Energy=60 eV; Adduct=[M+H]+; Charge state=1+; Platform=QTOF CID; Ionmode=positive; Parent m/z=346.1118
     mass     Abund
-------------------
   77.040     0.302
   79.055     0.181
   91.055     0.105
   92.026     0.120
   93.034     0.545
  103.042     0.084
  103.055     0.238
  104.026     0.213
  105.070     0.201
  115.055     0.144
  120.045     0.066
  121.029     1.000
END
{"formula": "C18H19NO4S", "groups": "amide; sulfone; benzene ring", "smiles": "CCS(=O)(=O)c1ccc(C(=O)NC2(c3ccccc3)COC2)cc1", "name": "4-(ethanesulfonyl)-N-(3-phenyloxetan-3-yl)benzamide"}
